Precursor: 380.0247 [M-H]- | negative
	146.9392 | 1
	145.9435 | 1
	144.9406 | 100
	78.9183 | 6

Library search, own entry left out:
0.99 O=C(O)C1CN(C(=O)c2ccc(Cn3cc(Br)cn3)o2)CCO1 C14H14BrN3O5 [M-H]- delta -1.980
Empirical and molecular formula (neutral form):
C15H16BrN3O4
Formula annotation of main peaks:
144.9406 C3H2BrN2-, 78.9183 Br-
Elucidated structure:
O=C(O)C1CCCN(C(=O)c2ccc(Cn3cc(Br)cn3)o2)C1
MS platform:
Bruker timsTOF Pro 2
Which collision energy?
60 eV
CCS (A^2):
187.8
